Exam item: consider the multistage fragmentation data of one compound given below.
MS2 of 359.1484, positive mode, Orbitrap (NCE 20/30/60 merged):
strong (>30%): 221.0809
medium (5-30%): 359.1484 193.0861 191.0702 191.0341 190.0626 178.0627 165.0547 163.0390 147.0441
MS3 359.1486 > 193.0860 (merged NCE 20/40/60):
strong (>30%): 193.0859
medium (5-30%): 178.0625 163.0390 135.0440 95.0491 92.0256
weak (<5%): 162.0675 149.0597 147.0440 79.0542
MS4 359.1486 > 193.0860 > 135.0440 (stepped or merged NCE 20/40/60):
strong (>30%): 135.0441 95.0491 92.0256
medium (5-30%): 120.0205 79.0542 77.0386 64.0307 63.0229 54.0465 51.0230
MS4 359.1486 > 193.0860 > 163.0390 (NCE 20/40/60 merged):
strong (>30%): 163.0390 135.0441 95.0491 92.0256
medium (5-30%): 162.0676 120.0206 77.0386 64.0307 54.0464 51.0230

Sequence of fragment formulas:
C20H23O6+ -(C9H10O3)-> C11H13O3+ -(C3H6O)-> C8H7O2+
C20H23O6+ -(C9H10O3)-> C11H13O3+ -(C2H6)-> C9H7O3+
Adduct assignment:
[M+H]+
Molecular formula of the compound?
C20H22O6
Which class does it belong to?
Chalcones and dihydrochalcones
Known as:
MD2-IN-1
SMILES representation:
COc1ccc(C(=O)C=Cc2cc(OC)c(OC)c(OC)c2)cc1OC
